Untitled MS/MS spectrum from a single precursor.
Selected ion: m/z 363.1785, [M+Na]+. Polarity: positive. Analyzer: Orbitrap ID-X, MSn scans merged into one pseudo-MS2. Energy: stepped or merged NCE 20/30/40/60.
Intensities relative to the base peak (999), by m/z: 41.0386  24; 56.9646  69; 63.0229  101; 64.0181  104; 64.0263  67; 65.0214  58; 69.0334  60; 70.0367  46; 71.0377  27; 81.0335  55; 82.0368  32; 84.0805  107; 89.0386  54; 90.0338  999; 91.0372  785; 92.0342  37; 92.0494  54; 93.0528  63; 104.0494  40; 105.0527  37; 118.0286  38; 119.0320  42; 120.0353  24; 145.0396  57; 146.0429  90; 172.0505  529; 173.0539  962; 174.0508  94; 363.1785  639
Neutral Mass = 340.1899
Formula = C19H24N4O2
Smiles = O=C(NC1CCOC2(CCCCC2)C1)c1cccnc1-n1cccn1
